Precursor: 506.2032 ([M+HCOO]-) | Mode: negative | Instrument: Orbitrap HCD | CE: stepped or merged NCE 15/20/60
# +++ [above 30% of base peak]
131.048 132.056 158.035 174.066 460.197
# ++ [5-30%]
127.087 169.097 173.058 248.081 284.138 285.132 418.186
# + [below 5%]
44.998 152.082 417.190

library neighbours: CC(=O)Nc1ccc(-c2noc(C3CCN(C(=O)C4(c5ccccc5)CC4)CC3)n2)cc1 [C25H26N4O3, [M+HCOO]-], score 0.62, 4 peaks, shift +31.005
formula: C25H27N5O4
fragments: 174.066 C9H8N3O-, 158.035 C8H4N3O-, 132.056 C7H6N3-
name: N-[4-(5-{1-[2-(4-ACETAMIDOPHENYL)ACETYL]PIPERIDIN-3-YL}-1,2,4-OXADIAZOL-3-YL)PHENYL]ACETAMIDE
smiles: CC(=O)Nc1ccc(CC(=O)N2CCCC(c3nc(-c4ccc(NC(C)=O)cc4)no3)C2)cc1
